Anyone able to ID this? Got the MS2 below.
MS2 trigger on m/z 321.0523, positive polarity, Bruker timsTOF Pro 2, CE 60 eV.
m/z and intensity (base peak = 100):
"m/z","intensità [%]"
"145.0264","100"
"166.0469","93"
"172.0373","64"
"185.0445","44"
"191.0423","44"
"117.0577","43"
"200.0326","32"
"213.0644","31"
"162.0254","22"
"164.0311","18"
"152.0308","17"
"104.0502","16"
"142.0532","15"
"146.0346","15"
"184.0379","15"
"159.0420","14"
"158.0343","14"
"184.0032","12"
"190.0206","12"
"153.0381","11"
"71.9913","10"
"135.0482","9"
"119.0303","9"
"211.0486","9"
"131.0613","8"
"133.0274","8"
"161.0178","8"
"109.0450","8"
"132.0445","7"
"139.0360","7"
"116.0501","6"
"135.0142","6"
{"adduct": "[M+H]+", "neutral_mass": "320.0442", "fragments": "213.0644 C10H8F3N2+, 211.0486 C10H6F3N2+, 146.0346 C7H5F3+, 145.0264 C7H4F3+, 109.0450 C7H6F+", "formula": "C12H11F3N2O3S", "smiles": "O=S(=O)(CCO)c1nccn1-c1ccc(C(F)(F)F)cc1"}
